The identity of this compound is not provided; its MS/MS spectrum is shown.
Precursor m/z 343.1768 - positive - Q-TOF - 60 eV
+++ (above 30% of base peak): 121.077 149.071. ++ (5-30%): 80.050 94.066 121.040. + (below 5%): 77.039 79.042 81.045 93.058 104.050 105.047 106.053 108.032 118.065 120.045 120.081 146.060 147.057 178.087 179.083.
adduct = [M+H]+
neutral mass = 342.1692
precursor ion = C18H23N4O3+
formula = C18H22N4O3
rdbe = 10
smiles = COC(=O)CC(C)(NC(=O)c1cnn2c1CCCC2)c1ccncc1
